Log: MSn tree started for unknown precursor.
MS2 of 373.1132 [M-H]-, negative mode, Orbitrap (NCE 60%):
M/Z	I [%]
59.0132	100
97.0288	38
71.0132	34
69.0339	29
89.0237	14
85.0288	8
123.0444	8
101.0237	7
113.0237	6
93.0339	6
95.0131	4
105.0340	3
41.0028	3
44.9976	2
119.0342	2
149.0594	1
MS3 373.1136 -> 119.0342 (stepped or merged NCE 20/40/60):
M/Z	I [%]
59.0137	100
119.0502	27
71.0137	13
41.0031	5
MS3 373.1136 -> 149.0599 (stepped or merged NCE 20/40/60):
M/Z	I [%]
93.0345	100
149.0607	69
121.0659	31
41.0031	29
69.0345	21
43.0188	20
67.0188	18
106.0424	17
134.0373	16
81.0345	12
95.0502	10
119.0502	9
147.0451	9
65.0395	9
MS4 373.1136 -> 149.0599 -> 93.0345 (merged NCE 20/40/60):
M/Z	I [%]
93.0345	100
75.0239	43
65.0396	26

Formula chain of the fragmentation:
C16H21O10- -(C12H14O6)-> C4H7O4-
C16H21O10- -(C7H12O8)-> C9H9O2- -(C3H4O)-> C6H5O-
Molecular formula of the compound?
C16H22O10
What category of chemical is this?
Organooxygen compounds
Compound:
Secologanic acid
2D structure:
C1(C=C)C(OC2OC(CO)C(O)C(O)C2O)OC=C2C(=O)OC(O)CC21
Genus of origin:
Sinoadina
